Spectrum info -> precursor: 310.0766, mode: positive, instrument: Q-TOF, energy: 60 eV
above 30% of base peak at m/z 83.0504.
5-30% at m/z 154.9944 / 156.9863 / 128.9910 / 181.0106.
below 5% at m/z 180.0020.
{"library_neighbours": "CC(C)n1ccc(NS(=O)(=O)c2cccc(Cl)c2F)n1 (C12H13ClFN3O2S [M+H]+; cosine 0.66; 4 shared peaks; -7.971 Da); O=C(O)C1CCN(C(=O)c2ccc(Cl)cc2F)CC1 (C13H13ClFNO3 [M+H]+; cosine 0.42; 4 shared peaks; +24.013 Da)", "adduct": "[M+H]+", "neutral_mass": "309.0680", "formula": "C14H13ClFN3O2", "groups": "amide, benzene ring, aryl fluoride, aryl chloride", "name": "N-{[5-(4-chloro-2-fluorophenyl)-1,2,4-oxadiazol-3-yl]methyl}-2-methylcyclopropane-1-carboxamide", "smiles": "CC1CC1C(=O)NCc1noc(-c2ccc(Cl)cc2F)n1"}
